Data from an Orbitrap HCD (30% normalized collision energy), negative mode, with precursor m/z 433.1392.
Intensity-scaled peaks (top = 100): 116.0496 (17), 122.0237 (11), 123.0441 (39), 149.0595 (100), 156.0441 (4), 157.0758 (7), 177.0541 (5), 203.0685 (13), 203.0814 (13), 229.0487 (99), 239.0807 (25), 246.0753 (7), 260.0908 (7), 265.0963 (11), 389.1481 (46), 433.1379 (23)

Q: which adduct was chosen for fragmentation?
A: [M-H]-
Q: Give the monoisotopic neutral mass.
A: 434.1478
Q: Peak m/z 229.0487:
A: C13H9O4-
Q: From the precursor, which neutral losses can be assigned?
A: CO2 (carbon dioxide) to 389.1481
Q: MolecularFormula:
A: C24H22N2O6
Q: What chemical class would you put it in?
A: Organic acids and derivatives / Carboxylic acids and derivatives
Q: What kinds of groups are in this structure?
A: carboxylic acid; amide; phenol; benzene ring; indole
Q: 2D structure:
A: Cc1cc(O)c2c(C)c(CC(=O)NC(Cc3c[nH]c4ccccc34)C(=O)O)c(=O)oc2c1
